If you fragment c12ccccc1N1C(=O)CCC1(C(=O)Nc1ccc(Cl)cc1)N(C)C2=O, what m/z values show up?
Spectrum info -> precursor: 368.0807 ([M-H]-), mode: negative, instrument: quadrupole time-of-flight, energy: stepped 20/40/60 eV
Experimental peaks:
126.012 771 C6H5ClN-
144.034 48
158.061 95 C10H8NO-
159.056 40 C9H7N2O-
174.068 38 C9H8N3O-
183.057 107 C11H7N2O-
184.041 45 C11H6NO2-
185.073 66 C11H9N2O-
198.044 360
213.067 433 C12H9N2O2-
340.087 684 C18H15ClN3O2-
368.081 999 C19H15ClN3O3-
CCS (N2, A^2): 183.0
